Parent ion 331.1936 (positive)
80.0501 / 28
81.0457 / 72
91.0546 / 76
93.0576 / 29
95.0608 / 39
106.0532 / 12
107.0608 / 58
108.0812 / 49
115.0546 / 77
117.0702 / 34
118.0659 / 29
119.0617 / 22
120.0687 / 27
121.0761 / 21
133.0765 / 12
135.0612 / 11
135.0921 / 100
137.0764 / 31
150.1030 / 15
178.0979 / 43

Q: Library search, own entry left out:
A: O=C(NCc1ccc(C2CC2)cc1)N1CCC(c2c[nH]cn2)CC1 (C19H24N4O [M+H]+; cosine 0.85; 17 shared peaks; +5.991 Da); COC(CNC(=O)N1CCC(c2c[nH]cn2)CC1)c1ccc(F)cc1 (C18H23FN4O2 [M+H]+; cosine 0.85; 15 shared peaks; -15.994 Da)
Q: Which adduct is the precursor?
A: [M+H]+
Q: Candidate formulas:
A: C15H24F2N4O2 (-1.2 ppm), C18H23FN4O (+2.2 ppm), C17H28ClFN2O (-3.3 ppm), C8H21F3N10O (+3.4 ppm), C13H23F5N4 (+6.2 ppm); 29 CHNOPSFCl formulas within 10 ppm
Q: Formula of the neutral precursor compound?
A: C18H23FN4O
Q: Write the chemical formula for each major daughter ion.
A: 178.0979 C9H12N3O+; 135.0921 C8H11N2+; 117.0702 C9H9+; 115.0546 C9H7+; 108.0812 C7H10N+; 107.0608 C6H7N2+; 95.0608 C5H7N2+; 91.0546 C7H7+
Q: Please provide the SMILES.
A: Cc1ccc(C(C)NC(=O)N2CCC(c3c[nH]cn3)CC2)cc1F
Q: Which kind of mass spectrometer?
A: Bruker timsTOF Pro 2
Q: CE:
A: 60 eV
Q: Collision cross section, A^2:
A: 173.3
